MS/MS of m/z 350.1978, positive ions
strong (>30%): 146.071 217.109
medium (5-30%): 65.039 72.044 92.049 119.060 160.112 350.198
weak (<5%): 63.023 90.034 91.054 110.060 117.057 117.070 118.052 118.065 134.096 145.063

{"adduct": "[M+H]+", "neutral_mass": "349.1903", "formula": "C20H23N5O", "fragments": "217.109 C11H13N4O+, 146.071 C8H8N3+, 65.039 C5H5+", "smiles": "Cc1cnc2c(cnn2CC(=O)NCCN2CCc3ccccc3C2)c1", "instrument": "Orbitrap ID-X, MSn scans merged into one pseudo-MS2", "collision_energy": "merged NCE 20/30/40/45/60"}
